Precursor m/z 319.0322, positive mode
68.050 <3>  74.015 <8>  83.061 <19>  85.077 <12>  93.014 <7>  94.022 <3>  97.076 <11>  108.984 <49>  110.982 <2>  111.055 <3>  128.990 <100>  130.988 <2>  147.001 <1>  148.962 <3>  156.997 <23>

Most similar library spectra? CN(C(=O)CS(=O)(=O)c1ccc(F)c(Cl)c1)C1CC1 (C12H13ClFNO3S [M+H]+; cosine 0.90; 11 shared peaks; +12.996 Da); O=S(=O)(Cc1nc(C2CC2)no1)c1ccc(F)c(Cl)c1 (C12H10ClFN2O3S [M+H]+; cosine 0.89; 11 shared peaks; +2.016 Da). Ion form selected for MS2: [M+H]+. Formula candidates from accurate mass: C13H10N4O2S2 (+1.3 ppm), C12H12ClFN2O3S (+2.5 ppm), C10H3FN8O4 (-3.8 ppm), C15H8ClF5 (+4.6 ppm), C16H12FO2PS (-9.6 ppm); 93 CHNOPSFCl formulas within 10 ppm. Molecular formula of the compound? C12H12ClFN2O3S. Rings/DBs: 7. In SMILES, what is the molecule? CCCc1noc(CS(=O)(=O)c2ccc(F)c(Cl)c2)n1. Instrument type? Bruker timsTOF Pro 2. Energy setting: 60 eV.
